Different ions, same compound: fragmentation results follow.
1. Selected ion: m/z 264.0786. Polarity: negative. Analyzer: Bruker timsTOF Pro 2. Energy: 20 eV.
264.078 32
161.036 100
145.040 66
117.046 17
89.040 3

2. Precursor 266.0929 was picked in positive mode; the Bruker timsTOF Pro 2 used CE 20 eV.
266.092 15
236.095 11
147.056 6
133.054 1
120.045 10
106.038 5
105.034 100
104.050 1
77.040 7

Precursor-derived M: 265.0859 from 264.0786 as [M-H]-; 265.0856 from 266.0929 as [M+H]+.
Which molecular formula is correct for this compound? C15H11N3O2
Annotate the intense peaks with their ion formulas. from the [M+H]+ precursor, 147.056 C8H7N2O+; 120.045 C7H6NO+; 105.034 C7H5O+; 77.040 C6H5+
Molecular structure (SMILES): O=C(Nc1nonc1-c1ccccc1)c1ccccc1
